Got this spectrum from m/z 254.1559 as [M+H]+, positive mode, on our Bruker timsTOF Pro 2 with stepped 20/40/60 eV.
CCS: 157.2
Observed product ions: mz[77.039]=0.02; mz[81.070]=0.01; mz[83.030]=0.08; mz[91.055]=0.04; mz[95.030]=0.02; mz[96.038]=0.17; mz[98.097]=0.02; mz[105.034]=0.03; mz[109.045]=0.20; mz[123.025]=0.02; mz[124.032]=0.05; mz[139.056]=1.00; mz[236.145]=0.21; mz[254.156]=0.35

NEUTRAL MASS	253.1478
PRECURSOR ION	C14H21FNO2+
FRAGMENTS	236.145 C14H19FNO+, 139.056 C8H8FO+, 124.032 C7H5FO+, 109.045 C7H6F+, 105.034 C7H5O+, 96.038 C6H5F+, 91.055 C7H7+, 83.030 C5H4F+
NEUTRAL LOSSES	H2O (water) to 236.145
DIAGNOSTIC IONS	109.045 = fluorobenzyl, 91.055 = benzyl/tropylium, 77.039 = phenyl
FORMULA	C14H20FNO2
RDBE	5
GROUPS	alcohol; methoxy; secondary amine; benzene ring; aryl fluoride
SMILES	COc1cccc(CNC2CCCCC2O)c1F
